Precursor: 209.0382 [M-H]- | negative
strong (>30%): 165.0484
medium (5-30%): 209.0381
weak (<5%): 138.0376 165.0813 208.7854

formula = C9H10N2O2S
precursor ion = C9H9N2O2S-
fragments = 165.0484 C8H9N2S-
groups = carboxylic acid; imidazole; thiazole
smiles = CCc1nc2sc(C)cn2c1C(=O)O
instrument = Orbitrap ID-X
collision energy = NCE 15
